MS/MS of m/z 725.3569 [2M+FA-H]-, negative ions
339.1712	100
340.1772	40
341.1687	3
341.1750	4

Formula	C20H24N2O3
Fragments	339.1712 C20H23N2O3-
Instrument	Bruker timsTOF Pro 2
Collision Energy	20 eV
Ccs	268.1
